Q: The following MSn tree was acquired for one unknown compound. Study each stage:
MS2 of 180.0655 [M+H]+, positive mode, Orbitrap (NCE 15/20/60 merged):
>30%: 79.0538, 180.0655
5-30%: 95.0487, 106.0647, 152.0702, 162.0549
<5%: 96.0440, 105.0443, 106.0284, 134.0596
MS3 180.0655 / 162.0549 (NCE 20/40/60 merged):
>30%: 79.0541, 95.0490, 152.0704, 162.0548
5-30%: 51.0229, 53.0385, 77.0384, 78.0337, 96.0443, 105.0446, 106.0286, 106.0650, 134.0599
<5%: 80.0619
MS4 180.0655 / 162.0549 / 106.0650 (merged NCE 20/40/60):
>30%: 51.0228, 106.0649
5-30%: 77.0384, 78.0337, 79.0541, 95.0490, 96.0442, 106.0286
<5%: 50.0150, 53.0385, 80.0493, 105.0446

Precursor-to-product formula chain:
C9H10NO3+, minus H2O gives C9H8NO2+, minus C2O2 gives C7H8N+
{"formula": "C9H9NO3", "smiles": "OC(=O)c1cc2c([nH]c1=O)CCC2", "name": "2-hydroxy-6,7-dihydro-5H-cyclopenta[b]pyridine-3-carboxylic acid"}
